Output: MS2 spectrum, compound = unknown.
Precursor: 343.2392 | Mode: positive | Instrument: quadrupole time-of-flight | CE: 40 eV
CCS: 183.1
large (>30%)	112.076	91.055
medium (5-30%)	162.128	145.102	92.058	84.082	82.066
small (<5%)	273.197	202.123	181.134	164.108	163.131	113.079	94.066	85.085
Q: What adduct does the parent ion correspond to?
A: [M+H]+
Q: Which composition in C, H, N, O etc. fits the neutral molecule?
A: C21H30N2O2
Q: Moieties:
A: amide; benzene ring; piperidine
Q: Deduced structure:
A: C(C(=C)C)N(Cc1ccccc1)C(=O)C1CCN(C(=O)C(C)C)CC1
